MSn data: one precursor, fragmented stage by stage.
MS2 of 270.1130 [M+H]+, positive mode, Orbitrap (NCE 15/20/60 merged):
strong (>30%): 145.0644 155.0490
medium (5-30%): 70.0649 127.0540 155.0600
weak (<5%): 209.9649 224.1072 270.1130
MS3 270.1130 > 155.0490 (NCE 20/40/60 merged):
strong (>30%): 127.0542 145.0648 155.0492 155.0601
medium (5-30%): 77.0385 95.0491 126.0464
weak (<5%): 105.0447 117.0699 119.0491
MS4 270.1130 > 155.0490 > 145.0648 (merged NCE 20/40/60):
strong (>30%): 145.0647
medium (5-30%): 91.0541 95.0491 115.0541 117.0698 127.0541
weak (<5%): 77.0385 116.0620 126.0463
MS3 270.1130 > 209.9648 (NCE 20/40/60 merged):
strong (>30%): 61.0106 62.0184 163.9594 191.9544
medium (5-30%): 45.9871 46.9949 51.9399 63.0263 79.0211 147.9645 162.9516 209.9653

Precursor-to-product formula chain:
C16H16NO3+ -(C5H9NO2)-> C11H7O+
{"formula": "C16H15NO3", "smiles": "O=C(NC1(C(=O)O)CCC1)c1ccc2ccccc2c1"}
